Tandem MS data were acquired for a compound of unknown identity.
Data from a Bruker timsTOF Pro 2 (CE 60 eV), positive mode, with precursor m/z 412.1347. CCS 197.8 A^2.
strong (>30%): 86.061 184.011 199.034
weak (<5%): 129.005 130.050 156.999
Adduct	[M+H]+
Neutral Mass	411.1264
Precursor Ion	C18H23FN3O5S+
Fragments	199.034 C8H8FN2OS+, 184.011 C7H5FN2OS+, 86.061 C4H8NO+
Formula	C18H22FN3O5S
Rdbe	9
Groups	amide, methoxy, carbamate, benzene ring, morpholine, thiazole, aryl fluoride
Smiles	COc1cc(F)cc2sc(NC(=O)C3COCCN3C(=O)OC(C)(C)C)nc12
